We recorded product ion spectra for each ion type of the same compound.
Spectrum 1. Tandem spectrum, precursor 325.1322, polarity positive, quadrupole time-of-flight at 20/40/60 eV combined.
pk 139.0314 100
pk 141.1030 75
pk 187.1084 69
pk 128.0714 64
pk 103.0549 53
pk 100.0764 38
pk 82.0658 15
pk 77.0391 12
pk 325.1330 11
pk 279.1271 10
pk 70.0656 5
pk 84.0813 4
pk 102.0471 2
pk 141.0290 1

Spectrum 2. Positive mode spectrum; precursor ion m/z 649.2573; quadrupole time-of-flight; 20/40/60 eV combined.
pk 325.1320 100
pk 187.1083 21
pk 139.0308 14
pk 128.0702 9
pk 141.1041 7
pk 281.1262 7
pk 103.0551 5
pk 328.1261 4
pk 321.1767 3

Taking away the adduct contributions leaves 324.1249 from 325.1322 as [M+H]+; 324.1250 from 649.2573 as [2M+H]+.
FORMULA: C16H21ClN2O3
FRAGMENTS: from the [2M+H]+ precursor, 325.1320 C16H22ClN2O3+, 187.1083 C8H15N2O3+, 141.1041 C7H13N2O+, 139.0308 C8H8Cl+, 128.0702 C6H10NO2+
NAME: (2R)-1-({[1-(4-chlorophenyl)ethyl](methyl)carbamoyl}methyl)pyrrolidine-2-carboxylic acid
SMILES: CC(c1ccc(Cl)cc1)N(C)C(=O)CN1CCCC1C(=O)O
